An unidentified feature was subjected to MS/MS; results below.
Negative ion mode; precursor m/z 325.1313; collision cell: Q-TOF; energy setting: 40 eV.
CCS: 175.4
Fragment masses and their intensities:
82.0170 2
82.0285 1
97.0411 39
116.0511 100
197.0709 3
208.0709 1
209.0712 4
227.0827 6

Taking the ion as [M-H]-, the neutral mass is 325.1313 + 1.0073 = 326.1386 Da.
10 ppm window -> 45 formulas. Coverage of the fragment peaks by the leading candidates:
C10H18N10OS 0.0 ppm, 100%
C17H18N4O3 +2.1 ppm, 100%
C11H19N8O2P +5.3 ppm, 100%
C10H15FN10O2 +6.8 ppm, 100%
Rather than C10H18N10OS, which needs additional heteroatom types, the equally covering C17H18N4O3 is selected (+2.1 ppm, RDBE 11).
Major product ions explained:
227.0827 C13H11N2O2-, loss of C4H6N2O
209.0712 C13H9N2O-, loss of C4H8N2O2
116.0511 C8H6N-, loss of C9H11N3O3
97.0411 C4H5N2O-, loss of C13H12N2O2
Formula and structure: C17H18N4O3; Cc1cc(C#N)ccc1C(=O)NC1COCC1Oc1cnn(C)c1
